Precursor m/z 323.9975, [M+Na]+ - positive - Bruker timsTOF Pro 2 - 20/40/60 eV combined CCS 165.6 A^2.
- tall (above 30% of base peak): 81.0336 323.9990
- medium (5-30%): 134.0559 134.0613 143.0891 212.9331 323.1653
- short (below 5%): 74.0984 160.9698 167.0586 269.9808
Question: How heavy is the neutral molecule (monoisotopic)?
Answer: 301.0079
Question: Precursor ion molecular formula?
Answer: C11H11NNaO5S2+
Question: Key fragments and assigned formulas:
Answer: 81.0336 C5H5O+
Question: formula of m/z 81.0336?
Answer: C5H5O+
Question: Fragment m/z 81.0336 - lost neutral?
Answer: C6H6NNaO4S2
Question: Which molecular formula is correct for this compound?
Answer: C11H11NO5S2
Question: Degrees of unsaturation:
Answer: 7
Question: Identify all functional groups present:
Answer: carboxylic acid; sulfonamide; furan; thiophene
Question: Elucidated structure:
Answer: CN(Cc1ccco1)S(=O)(=O)c1ccsc1C(=O)O
